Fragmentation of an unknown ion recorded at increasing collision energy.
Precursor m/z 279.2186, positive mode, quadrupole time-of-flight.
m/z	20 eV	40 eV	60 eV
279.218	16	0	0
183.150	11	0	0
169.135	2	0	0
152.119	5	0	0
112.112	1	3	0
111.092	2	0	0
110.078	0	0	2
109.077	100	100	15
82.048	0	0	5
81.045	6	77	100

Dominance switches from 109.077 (C6H9N2+) to 81.045 (C4H5N2+) across the collision energy range.
Adduct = [M+H]+
Fragments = 183.150 C10H19N2O+; 109.077 C6H9N2+; 81.045 C4H5N2+
Formula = C15H26N4O
Smiles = CCn1nccc1CN(C)CC(=O)NC1CCCCC1
